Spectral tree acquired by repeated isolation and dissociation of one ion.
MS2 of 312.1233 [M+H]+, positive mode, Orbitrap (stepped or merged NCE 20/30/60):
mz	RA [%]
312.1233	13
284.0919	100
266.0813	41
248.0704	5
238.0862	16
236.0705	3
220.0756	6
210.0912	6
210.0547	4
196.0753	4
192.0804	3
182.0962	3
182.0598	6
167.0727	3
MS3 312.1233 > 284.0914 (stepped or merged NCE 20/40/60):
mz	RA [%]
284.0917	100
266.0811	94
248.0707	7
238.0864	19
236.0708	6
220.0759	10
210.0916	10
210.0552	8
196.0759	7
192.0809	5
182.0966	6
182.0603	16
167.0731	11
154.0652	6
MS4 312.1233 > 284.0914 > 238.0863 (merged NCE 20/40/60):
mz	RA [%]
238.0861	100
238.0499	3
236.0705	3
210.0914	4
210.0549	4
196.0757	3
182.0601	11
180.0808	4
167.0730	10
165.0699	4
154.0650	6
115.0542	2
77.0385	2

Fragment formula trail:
C18H18NO4+ -(C2H4)-> C16H14NO4+ -(CH2O2)-> C15H12NO2+
{"formula": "C18H17NO4", "name": "ethyl 2,5-dioxo-1-phenyl-1,2,5,6,7,8-hexahydro-3-quinolinecarboxylate", "smiles": "CCOC(=O)c1cc2c(n(-c3ccccc3)c1=O)CCCC2=O"}
